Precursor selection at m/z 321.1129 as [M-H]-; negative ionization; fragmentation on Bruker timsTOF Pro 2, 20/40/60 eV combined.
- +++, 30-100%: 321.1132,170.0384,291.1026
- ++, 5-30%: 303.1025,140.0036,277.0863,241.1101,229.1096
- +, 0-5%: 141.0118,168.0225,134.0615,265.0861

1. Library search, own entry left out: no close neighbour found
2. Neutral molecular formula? C15H19ClN4O2
3. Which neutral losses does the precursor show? H2O (water) to 303.1025; CH2O (formaldehyde) to 291.1026
4. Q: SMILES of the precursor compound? CN(Cc1cc(O)ccc1Cl)Cc1nnc2n1CCOCC2
